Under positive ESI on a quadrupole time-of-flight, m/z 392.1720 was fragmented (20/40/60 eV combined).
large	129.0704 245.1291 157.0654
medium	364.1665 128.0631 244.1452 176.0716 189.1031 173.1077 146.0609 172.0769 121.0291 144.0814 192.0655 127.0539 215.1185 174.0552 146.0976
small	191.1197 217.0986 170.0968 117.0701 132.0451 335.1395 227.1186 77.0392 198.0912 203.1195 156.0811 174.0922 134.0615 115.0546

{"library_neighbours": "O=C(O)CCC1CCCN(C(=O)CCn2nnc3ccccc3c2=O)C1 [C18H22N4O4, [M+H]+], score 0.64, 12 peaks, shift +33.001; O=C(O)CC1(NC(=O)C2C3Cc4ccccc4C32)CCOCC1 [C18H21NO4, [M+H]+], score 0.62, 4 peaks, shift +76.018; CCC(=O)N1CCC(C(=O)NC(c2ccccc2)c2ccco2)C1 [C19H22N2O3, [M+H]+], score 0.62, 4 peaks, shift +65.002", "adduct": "[M+H]+", "candidate_formulas": "C12H23FN9O3P (+0.4 ppm), C21H21N5O3 (+0.7 ppm), C11H27F2N7O2S2 (+2.9 ppm), C21H26FNO3S (+7.6 ppm), C14H28ClF2N3O5 (-9.8 ppm); 99 CHNOPSFCl formulas within 10 ppm", "formula": "C21H21N5O3", "smiles": "NC(=O)Cc1cccc2c1CCN(C(=O)CCn1nnc3ccccc3c1=O)C2"}
